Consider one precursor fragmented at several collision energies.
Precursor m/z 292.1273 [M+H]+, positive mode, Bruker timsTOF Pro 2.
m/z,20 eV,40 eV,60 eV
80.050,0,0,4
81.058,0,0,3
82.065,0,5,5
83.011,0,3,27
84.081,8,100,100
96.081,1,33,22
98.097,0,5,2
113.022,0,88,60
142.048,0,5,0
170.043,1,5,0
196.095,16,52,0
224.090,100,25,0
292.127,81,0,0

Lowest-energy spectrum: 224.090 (C9H13F3NO2+) on top. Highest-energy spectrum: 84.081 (C5H10N+) on top.
Peak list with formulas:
224.090 C9H13F3NO2+; 196.095 C8H13F3NO+; 113.022 C3H4F3O+; 96.081 C6H10N+; 84.081 C5H10N+; 83.011 C2H2F3+
Which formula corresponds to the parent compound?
C12H16F3N3O2
Putative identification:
1-[3-(1H-pyrazol-1-yl)piperidin-1-yl]-2-(2,2,2-trifluoroethoxy)ethan-1-one
Translate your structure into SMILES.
C1CCC(n2cccn2)CN1C(=O)COCC(F)(F)F
